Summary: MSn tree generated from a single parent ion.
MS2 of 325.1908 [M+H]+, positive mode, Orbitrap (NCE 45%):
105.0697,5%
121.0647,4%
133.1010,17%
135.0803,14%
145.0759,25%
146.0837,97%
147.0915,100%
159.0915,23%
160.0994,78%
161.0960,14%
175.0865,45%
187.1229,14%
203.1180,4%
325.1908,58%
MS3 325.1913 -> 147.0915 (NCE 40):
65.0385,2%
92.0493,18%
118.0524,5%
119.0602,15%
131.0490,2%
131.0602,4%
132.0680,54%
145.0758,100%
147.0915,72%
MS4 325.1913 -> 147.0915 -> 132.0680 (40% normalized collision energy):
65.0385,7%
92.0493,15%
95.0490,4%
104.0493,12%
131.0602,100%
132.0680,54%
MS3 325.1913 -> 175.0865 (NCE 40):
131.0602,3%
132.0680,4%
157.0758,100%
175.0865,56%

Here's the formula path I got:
C20H25N2O2+ -(C11H14O2)-> C9H11N2+ -(CH3)-> C8H8N2+
C20H25N2O2+ -(C10H14O)-> C10H11N2O+
Question: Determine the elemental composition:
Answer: C20H24N2O2
Question: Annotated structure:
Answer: CCc1nc2ccccc2n1CC(O)COc1ccc(C)c(C)c1
